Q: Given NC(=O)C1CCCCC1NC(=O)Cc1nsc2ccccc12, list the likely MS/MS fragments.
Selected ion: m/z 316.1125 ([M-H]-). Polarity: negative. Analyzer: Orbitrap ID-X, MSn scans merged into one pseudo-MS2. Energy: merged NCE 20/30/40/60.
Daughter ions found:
41.998: 42 CNO-, 70.983: 7, 102.035: 9, 148.022: 8 C8H6NS-,
167.082: 100 C8H11N2O2-
